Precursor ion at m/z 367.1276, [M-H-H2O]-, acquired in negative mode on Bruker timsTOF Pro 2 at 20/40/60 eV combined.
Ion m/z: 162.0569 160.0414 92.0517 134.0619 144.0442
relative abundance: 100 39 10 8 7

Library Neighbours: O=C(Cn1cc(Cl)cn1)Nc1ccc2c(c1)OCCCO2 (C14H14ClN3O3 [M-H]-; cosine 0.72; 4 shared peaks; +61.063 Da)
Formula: C21H20F2N2O3
Smiles: O=C(C1CCCN1C(=O)c1ccccc1OC(F)F)N1CCc2ccccc21
